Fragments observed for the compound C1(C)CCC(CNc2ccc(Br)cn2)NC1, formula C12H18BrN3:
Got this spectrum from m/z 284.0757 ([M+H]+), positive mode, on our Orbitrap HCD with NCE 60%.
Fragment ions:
[
41.0384,7 (C3H5+)
44.0493,72 (C2H6N+)
55.0539,30 (C4H7+)
56.0492,31 (C3H6N+)
58.0648,2 (C3H8N+)
67.0538,49 (C5H7+)
69.0695,50 (C5H9+)
70.0648,16 (C4H8N+)
83.0851,5 (C6H11+)
84.0804,7 (C5H10N+)
93.0695,8 (C7H9+)
95.0852,59 (C7H11+)
110.0962,2 (C7H12N+)
112.1117,100 (C7H14N+)
172.9709,19 (C5H6BrN2+)
184.9709,9 (C6H6BrN2+)
]
